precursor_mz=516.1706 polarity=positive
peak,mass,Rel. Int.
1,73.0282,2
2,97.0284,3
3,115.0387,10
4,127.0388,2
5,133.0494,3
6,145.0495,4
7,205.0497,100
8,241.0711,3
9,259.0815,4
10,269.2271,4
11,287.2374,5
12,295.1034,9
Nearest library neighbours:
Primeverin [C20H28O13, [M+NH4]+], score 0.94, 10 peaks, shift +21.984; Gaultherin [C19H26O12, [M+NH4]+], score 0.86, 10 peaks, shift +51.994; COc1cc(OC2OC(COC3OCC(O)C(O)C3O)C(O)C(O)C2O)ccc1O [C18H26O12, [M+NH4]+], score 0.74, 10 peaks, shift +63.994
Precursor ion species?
[M+NH4]+
Which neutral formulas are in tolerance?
C28H28Cl2O4 (+0.6 ppm), C22H26O13 (-1.1 ppm), C22H37Cl2O2PS2 (+3.6 ppm); 233 CHNOPSFCl formulas within 5 ppm
Neutral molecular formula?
C22H26O13
Candidate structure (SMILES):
O=C(O)c1cc(OC2OC(COC3OCC(O)C(O)C3O)C(O)C(O)C2O)c2ccccc2c1O
Which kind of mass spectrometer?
Orbitrap ID-X
CE:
NCE 15
